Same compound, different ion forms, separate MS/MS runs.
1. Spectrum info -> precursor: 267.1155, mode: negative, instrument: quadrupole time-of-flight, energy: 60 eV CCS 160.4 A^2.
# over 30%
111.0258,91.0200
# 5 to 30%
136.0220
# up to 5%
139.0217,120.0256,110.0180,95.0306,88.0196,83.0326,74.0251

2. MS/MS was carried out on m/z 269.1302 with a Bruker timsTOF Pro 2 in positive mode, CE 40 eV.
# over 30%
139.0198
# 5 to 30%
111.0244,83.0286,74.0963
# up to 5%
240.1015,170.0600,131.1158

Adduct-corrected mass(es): 268.1228 from 267.1155 as [M-H]-; 268.1229 from 269.1302 as [M+H]+.
Formula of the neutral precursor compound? C13H17FN2O3. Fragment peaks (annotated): from the [M-H]- precursor, 136.0220 C7H3FNO-, 111.0258 C6H4FO-, 95.0306 C6H4F-. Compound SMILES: CC(C)CNC(=O)CNC(=O)c1cc(F)ccc1O. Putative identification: 2-[(5-fluoro-2-hydroxyphenyl)formamido]-N-(2-methylpropyl)acetamide.
